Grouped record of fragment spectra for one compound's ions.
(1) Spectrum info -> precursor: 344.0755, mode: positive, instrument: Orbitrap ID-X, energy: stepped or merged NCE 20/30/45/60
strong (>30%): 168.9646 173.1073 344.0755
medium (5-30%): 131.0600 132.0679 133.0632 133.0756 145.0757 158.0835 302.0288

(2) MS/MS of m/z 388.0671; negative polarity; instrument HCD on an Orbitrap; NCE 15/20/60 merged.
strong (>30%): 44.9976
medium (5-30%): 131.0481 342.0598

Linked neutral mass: 343.0682 from 344.0755 as [M+H]+, 343.0689 from 388.0671 as [M+HCOO]-
MolecularFormula: C17H18BrN3
Identify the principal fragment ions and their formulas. from the [M+HCOO]- precursor, 342.0598 C17H17BrN3-
Enter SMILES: CCCn1c(CNc2ccc(Br)cc2)nc2ccccc21
